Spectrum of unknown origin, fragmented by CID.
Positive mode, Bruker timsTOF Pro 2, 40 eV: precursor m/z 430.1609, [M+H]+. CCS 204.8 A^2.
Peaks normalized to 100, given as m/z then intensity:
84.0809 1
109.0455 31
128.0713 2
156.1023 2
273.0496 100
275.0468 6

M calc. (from [M+H]+): 430.1609 - 1.0073 = 429.1536 Da
Filtering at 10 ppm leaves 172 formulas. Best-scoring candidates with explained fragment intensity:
C17H19F4N7O2 0.0 ppm, 96%
C20H29FNO4PS -0.6 ppm, 100%
C27H21F2NO2 -1.0 ppm, 96%
C13H29FN7O2PS2 -2.2 ppm, 100%
C22H24FN3O3S +3.2 ppm, 100%
Candidate C22H24FN3O3S preferred (+3.2 ppm, RDBE 12); candidates such as C20H29FNO4PS achieve the same coverage only with more heteroatom kinds.
MS2 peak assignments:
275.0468 C13H11N2O3S+, loss of C9H14FN
273.0496 C14H10FN2OS+, loss of C8H15NO2
109.0455 C7H6F+, loss of C15H19N3O3S; fluorobenzyl
Substructures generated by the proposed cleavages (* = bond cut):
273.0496 *C(=O)c1cc2c(C)nn(Cc3ccc(F)cc3)c2s1
109.0455 *Cc1ccc(F)cc1
Everything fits CCOC(=O)C1CCCN(C(=O)c2cc3c(C)nn(Cc4ccc(F)cc4)c3s2)C1, a C22H24FN3O3S molecule.
